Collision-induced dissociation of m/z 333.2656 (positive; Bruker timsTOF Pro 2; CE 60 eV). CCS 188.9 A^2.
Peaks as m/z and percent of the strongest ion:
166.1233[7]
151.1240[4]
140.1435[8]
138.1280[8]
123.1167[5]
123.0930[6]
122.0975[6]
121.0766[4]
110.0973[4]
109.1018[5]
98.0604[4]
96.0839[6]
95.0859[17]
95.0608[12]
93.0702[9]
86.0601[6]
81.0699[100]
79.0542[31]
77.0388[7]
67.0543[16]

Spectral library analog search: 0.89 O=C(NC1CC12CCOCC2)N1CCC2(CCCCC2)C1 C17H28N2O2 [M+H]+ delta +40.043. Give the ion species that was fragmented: [M+H]+. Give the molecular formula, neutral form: C19H32N4O. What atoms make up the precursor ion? C19H33N4O+. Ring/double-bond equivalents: 6. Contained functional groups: urea, pyrrolidine, pyrazole. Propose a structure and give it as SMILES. C12(CCCCC1)CCN(C(=O)NCC(c1ccnn1C)C(C)C)C2.
